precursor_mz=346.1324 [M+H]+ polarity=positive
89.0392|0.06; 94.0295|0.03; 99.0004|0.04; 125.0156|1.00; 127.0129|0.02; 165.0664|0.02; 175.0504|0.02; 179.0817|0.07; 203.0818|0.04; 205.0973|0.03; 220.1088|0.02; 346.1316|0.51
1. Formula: C18H20ClN3O2
2. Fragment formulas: 205.0973 C11H13N2O2+; 203.0818 C11H11N2O2+; 179.0817 C9H11N2O2+; 125.0156 C7H6Cl+; 89.0392 C7H5+
3. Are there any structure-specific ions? 125.0156 = chlorobenzyl
4. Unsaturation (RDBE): 10
5. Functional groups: amide, tertiary amine, benzene ring, pyridine, aryl chloride
6. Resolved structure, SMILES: O=C(c1cccc(=O)[nH]1)N1CCCN(Cc2ccc(Cl)cc2)CC1
7. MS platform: Bruker timsTOF Pro 2
8. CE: 20/40/60 eV combined
9. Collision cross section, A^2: 179.4
